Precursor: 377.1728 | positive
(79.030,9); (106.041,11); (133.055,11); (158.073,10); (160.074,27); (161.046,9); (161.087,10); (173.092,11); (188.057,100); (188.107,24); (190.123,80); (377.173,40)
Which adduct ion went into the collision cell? [M+H]+. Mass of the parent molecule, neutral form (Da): 376.1648. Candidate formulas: C22H23F3O2 (+1.4 ppm), C20H20N6O2 (+2.0 ppm), C14H22F2N6O4 (-4.1 ppm), C20H22F6 (+7.9 ppm); 93 CHNOPSFCl formulas within 10 ppm. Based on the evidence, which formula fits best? C20H20N6O2. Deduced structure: COc1ccc2c(c1)C1(CC1)CN(C(=O)Nc1cnn(-c3ncccn3)c1)C2. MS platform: Bruker timsTOF Pro 2. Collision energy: stepped 20/40/60 eV. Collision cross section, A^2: 199.8.
